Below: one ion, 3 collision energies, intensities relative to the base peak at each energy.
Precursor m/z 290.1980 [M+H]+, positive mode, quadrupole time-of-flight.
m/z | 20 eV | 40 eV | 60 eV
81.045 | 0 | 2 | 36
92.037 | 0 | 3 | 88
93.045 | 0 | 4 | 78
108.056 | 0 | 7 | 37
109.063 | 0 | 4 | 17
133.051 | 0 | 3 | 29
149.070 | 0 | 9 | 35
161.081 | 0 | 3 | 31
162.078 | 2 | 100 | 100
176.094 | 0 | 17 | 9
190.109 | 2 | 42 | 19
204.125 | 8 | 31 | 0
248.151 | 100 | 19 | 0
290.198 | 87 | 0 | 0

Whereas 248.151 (C12H18N5O+) is the most intense fragment under gentle conditions, 162.078 (C7H8N5+) prevails under harsh ones.
Label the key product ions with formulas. 248.151 C12H18N5O+, 204.125 C10H14N5+, 190.109 C9H12N5+, 176.094 C8H10N5+, 162.078 C7H8N5+, 161.081 C8H9N4+, 133.051 C6H5N4+, 108.056 C5H6N3+
Which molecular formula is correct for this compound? C15H23N5O
Structural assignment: CC1CN(c2nnc(-c3ccc[nH]3)n2C(C)C)CCCO1
